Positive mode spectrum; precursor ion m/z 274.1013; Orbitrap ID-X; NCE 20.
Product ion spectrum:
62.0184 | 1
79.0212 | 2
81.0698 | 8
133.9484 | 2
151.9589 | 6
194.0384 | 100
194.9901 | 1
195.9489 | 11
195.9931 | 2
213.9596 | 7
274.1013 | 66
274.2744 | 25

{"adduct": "[M+H-H2O]+", "neutral_mass": "291.1041", "formula": "C14H17N3O2S", "groups": "alcohol, thioether, pyridine, pyrimidine", "smiles": "CSc1ncc2ccc(=O)n(C3CCCC3(C)O)c2n1", "name": "8-((1S,2S)-2-Hydroxy-2-methylcyclopentyl)-2-(methylthio)pyrido[2,3-d]pyrimidin-7(8H)-one"}
